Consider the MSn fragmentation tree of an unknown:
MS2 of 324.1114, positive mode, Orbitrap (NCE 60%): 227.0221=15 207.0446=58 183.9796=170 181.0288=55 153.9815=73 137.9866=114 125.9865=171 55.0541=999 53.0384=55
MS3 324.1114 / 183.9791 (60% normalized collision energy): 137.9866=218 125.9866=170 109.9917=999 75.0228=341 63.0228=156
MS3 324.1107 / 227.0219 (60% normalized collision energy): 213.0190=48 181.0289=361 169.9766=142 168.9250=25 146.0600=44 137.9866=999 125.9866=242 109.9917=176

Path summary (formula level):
C15H19ClN3O3+, minus C8H16N2 gives C7H3ClNO3+
C15H19ClN3O3+, minus C6H11N gives C9H8ClN2O3+
{"adduct": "[M+H]+", "formula": "C15H18ClN3O3", "smiles": "O=C(c1ccc([N+](=O)[O-])cc1Cl)N1CCN(CC2CC2)CC1"}
